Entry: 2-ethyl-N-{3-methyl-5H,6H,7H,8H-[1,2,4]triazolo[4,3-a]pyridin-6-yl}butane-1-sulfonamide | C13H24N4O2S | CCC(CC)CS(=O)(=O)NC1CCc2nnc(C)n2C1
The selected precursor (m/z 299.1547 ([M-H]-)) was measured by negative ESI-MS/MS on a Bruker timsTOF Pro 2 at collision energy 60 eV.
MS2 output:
63.9637	100
78.9733	58
108.0571	43
95.0490	28
196.0401	14
64.9721	13
79.9815	10
96.0593	9
Collision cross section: 174.6
